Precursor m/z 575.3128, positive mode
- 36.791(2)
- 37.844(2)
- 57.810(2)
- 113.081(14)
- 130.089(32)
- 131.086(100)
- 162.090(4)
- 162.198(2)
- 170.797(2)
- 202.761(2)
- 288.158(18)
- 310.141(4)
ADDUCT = [2M+H]+
FORMULA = C17H21NO3
FRAGMENTS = 162.090 C10H12NO+, 131.086 C10H11+
RDBE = 8
GROUPS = carboxylic acid, amide, benzene ring, piperidine
SMILES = c12ccccc1CCCC2C(=O)N1CCCC(C(=O)O)C1
NAME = 1-(1,2,3,4-tetrahydronaphthalene-1-carbonyl)piperidine-3-carboxylic acid
INSTRUMENT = Bruker timsTOF Pro 2
COLLISION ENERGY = 60 eV
CCS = 219.7
